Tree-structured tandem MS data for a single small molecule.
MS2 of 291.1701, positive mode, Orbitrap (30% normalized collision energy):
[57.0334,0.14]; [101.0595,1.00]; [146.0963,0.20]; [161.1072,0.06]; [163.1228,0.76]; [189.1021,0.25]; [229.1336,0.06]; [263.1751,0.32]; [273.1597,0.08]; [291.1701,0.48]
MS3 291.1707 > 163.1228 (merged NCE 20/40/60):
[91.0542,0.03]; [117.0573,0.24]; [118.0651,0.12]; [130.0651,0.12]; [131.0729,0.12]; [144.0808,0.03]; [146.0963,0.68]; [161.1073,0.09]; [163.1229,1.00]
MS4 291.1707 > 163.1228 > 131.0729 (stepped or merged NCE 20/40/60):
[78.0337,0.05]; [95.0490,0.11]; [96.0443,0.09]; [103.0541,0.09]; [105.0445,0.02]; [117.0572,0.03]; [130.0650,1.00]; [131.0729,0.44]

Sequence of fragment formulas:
C16H23N2O3+ -(C6H8O3)-> C10H15N2+ -(CH6N)-> C9H9N+
- Adduct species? [M+H]+
- What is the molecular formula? C16H22N2O3
- Which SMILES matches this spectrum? CC1OCCOC1C(=O)N1CCC(c2ccccn2)CC1
